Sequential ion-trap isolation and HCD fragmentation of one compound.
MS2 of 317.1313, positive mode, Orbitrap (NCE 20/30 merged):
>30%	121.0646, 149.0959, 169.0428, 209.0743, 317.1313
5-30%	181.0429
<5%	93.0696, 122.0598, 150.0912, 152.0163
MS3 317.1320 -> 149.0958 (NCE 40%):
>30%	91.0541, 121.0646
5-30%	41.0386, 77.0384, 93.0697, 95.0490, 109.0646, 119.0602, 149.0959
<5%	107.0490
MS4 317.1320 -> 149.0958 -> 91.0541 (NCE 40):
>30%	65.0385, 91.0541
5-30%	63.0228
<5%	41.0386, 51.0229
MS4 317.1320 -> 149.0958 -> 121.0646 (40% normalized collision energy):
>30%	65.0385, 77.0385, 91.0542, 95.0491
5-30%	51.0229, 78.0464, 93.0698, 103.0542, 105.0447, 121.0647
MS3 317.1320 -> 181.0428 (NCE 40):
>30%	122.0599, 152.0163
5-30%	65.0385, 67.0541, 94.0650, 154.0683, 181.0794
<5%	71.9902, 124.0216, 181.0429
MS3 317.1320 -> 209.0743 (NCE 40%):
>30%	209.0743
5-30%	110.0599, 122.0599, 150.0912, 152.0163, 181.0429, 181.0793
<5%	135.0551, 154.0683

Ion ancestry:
C17H21N2O2S+ -(C7H8N2OS)-> C10H13O+ -(C3H6O)-> C7H7+
C17H21N2O2S+ -(C7H8N2OS)-> C10H13O+ -(C2H4)-> C8H9O+
C17H21N2O2S+ -(C9H12O)-> C8H9N2OS+
C17H21N2O2S+ -(C7H8O)-> C10H13N2OS+
Which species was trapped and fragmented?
[M+H]+
State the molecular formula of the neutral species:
C17H20N2O2S
What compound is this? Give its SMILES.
Cc1ccc(OCCCSc2nc(=O)c3c([nH]2)CCC3)cc1
